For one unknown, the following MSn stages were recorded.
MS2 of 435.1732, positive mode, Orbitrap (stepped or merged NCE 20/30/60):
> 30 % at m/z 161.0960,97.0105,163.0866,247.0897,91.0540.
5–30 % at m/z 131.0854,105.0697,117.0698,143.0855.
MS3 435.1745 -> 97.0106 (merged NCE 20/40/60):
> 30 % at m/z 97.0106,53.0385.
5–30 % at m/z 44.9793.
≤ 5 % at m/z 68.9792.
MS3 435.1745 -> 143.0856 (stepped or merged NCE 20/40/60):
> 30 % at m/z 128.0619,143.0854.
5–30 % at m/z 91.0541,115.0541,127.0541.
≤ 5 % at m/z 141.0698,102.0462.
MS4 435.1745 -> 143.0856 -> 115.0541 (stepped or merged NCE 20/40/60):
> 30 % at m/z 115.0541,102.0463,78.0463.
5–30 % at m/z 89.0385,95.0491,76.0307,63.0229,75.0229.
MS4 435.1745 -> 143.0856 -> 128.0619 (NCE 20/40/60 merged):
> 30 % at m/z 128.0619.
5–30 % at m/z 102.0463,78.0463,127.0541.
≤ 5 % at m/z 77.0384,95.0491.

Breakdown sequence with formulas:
C25H27N2O3S+ -(C20H22N2O3)-> C5H5S+
C25H27N2O3S+ -(C14H16N2O3S)-> C11H11+ -(C2H4)-> C9H7+
C25H27N2O3S+ -(C14H16N2O3S)-> C11H11+ -(CH3)-> C10H8+
{"adduct": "[M+H]+", "formula": "C25H26N2O3S", "smiles": "O=C(Cc1ccc(NC(=O)C2(c3ccccc3)CCOCC2)cc1)NCc1cccs1"}
